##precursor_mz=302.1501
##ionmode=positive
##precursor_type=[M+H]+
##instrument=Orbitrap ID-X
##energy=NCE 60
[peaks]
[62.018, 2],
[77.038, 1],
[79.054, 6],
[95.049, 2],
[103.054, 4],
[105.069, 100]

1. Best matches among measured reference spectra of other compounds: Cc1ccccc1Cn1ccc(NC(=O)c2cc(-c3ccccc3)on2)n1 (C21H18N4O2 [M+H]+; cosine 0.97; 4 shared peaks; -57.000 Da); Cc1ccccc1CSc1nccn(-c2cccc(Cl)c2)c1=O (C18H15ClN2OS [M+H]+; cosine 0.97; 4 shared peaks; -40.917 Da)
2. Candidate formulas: C16H19N3O3 (+0.6 ppm), C9H19N9OS (-1.7 ppm), C13H20FN3O4 (-3.2 ppm); 16 CHNOPSFCl formulas within 5 ppm
3. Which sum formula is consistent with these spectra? C16H19N3O3
4. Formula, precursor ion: C16H20N3O3+
5. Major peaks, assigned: 105.069 C8H9+, 103.054 C8H7+, 79.054 C6H7+
6. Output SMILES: Cc1ccccc1Cn1ccc(NC(=O)CCCC(=O)O)n1
